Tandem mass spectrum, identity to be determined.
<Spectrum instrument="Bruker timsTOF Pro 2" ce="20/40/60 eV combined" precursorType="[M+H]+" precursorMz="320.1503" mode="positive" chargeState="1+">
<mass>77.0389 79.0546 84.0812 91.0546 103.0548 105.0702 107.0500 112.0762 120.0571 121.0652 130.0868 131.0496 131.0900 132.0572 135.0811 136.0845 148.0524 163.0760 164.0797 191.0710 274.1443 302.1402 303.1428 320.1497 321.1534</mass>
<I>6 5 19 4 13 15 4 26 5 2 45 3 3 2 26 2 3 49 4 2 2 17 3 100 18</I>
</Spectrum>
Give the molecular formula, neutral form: C17H21NO5
Identity: 1-(6-methoxy-3,4-dihydro-2H-1-benzopyran-3-carbonyl)piperidine-3-carboxylic acid
What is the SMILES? COc1ccc2c(c1)CC(C(=O)N1CCCC(C(=O)O)C1)CO2
